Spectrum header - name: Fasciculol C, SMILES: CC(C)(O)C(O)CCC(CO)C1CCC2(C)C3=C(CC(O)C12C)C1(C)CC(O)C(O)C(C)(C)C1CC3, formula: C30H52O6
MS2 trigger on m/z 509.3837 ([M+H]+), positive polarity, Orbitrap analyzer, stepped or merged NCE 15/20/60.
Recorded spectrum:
93.0697 / 0.14 (C7H9+)
95.0854 / 0.19 (C7H11+)
105.0697 / 0.14 (C8H9+)
107.0854 / 0.23 (C8H11+)
109.1011 / 0.17 (C8H13+)
119.0855 / 0.19 (C9H11+)
121.1011 / 0.15 (C9H13+)
129.0910 / 0.25 (C7H13O2+)
133.1012 / 0.16 (C10H13+)
143.1068 / 0.17 (C8H15O2+)
159.1169 / 0.20 (C12H15+)
171.1171 / 0.13 (C13H15+)
285.2218 / 0.20 (C20H29O+)
419.3313 / 0.16
425.3419 / 0.13 (C29H45O2+)
437.3418 / 0.25 (C30H45O2+)
443.3524 / 0.16 (C29H47O3+)
455.3522 / 1.00 (C30H47O3+)
461.3627 / 0.13 (C29H49O4+)
473.3625 / 0.27 (C30H49O4+)
